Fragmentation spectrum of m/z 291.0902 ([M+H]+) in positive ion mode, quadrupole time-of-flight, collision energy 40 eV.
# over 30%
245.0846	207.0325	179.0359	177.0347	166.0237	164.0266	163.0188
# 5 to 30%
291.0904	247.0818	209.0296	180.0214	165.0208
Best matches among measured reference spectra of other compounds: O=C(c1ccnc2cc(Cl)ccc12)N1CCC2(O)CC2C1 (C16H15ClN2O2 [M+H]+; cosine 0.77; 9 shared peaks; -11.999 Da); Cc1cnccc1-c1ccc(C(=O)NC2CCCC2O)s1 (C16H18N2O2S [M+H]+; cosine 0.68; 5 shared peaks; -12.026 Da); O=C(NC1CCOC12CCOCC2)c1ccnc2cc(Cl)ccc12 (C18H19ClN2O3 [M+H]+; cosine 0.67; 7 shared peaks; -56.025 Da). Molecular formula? C15H15ClN2O2. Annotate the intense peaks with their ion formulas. 245.0846 C14H14ClN2+; 207.0325 C10H8ClN2O+; 164.0266 C9H7ClN+. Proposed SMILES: O=C(NC1CCCC1O)c1ccnc2cc(Cl)ccc12.
